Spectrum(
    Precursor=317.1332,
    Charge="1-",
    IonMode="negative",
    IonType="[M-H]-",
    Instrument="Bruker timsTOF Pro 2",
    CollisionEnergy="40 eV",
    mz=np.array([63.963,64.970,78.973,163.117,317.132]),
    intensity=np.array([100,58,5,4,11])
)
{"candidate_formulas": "C11H21F3N2O5 (+0.7 ppm), C17H22N2O2S (+0.9 ppm), C14H23FN2O3S (-2.7 ppm), C14H26ClF3S (+2.8 ppm), C12H22F4N2OS (+5.0 ppm); 46 CHNOPSFCl formulas within 10 ppm", "formula": "C17H22N2O2S", "precursor_ion": "C17H21N2O2S-", "fragments": "78.973 HNO2S-; 64.970 HO2S-; 63.963 O2S-", "smiles": "c1ccc(CNS(=O)(=O)c2c(C)c(C)c(C)c(C)c2C)cn1"}
